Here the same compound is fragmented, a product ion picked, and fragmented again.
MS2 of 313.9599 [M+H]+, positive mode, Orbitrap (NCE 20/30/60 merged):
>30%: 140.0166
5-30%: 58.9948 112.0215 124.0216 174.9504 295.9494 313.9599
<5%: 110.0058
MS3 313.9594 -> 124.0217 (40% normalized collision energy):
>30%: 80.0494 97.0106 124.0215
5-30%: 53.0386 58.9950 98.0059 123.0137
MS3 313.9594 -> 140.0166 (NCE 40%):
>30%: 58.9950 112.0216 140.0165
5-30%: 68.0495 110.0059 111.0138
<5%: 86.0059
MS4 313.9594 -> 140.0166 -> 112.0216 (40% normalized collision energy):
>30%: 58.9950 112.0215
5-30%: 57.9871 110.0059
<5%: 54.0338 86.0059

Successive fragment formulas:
C10H9BrN3O2S+ -(C4H3BrN2O2)-> C6H6NS+
C10H9BrN3O2S+ -(C4H3BrN2O)-> C6H6NOS+ -(CO)-> C5H6NS+
Formula: C10H8BrN3O2S
Smiles: Brc1cnc(OC2(c3nccs3)COC2)nc1
